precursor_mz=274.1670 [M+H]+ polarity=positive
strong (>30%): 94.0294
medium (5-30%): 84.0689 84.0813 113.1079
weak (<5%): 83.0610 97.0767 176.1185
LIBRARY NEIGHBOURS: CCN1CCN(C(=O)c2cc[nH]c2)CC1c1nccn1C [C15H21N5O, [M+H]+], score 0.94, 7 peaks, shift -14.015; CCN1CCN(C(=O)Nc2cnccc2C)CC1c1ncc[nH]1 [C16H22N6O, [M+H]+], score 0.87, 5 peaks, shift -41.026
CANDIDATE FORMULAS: C6H21ClFN9 (+1.7 ppm), C14H19N5O (+2.8 ppm), C12H24N3O2P (-3.3 ppm), C13H24ClN3O (-3.9 ppm), C11H23N5OS (-9.5 ppm); 10 CHNOPSFCl formulas within 10 ppm
FORMULA: C14H19N5O
PRECURSOR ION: C14H20N5O+
FRAGMENTS: 113.1079 C6H13N2+, 94.0294 C5H4NO+, 84.0813 C5H10N+, 84.0689 C4H8N2+, 83.0610 C4H7N2+
GROUPS: amide, tertiary amine, piperazine, imidazole
SMILES: CCN1CCN(C(=O)c2cc[nH]c2)CC1c1ncc[nH]1
INSTRUMENT: Bruker timsTOF Pro 2
COLLISION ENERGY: 60 eV
CCS: 159.4
